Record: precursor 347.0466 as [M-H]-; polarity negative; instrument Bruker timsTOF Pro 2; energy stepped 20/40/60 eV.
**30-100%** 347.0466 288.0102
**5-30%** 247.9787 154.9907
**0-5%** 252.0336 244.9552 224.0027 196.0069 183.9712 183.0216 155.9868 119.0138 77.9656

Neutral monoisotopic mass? 348.0547
Which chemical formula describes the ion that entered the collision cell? C13H16ClN2O5S-
Assign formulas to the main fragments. 288.0102 C11H11ClNO4S-, 247.9787 C8H7ClNO4S-, 154.9907 C7H4ClO2-, 119.0138 C7H3O2-
Label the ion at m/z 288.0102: C11H11ClNO4S-
Determine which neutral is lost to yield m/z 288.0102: C2H5NO
Formula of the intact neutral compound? C13H17ClN2O5S
Degrees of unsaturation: 6
Which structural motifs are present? amide; sulfonamide; benzene ring; aryl chloride
Structural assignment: CC(C)(CC(N)=O)NS(=O)(=O)c1cc2c(cc1Cl)OCCO2
